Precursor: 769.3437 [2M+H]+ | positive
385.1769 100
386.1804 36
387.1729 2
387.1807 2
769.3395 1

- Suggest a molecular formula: C21H24N2O5
- How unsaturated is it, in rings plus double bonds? 11
- MS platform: Bruker timsTOF Pro 2
- Which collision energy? 20 eV
- Collision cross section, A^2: 264.7
